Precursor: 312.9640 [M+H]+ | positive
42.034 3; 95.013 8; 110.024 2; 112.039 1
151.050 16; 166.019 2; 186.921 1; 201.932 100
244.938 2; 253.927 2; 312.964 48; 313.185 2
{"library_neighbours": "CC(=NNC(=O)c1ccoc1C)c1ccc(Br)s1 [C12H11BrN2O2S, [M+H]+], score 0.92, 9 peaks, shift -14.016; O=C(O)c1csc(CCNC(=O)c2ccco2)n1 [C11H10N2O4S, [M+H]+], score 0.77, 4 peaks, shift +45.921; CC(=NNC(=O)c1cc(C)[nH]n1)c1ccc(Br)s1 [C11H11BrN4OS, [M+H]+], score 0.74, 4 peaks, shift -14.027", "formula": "C11H9BrN2O2S", "smiles": "CC(=NNC(=O)c1ccco1)c1ccc(Br)s1", "instrument": "Orbitrap ID-X", "collision_energy": "NCE 20%"}
